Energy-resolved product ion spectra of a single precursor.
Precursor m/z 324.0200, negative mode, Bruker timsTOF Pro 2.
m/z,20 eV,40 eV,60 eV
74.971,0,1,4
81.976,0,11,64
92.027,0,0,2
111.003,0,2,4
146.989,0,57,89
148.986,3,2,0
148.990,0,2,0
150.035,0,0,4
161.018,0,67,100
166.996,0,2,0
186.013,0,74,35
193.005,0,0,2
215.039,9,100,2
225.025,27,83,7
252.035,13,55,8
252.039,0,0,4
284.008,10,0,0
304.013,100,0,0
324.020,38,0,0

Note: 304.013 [C12H7FN5S2-] is the top peak at low CE, replaced by 161.018 [C8H5N2S-] once the energy is high.
- Which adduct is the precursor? [M-H]-
- Determine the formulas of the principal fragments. 304.013 C12H7FN5S2-; 284.008 C12H6N5S2-; 161.018 C8H5N2S-; 81.976 C3NS-
- What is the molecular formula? C12H9F2N5S2
- Propose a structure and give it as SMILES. C(Nc1nnc(C(F)F)s1)c1csc(-c2ccccn2)n1
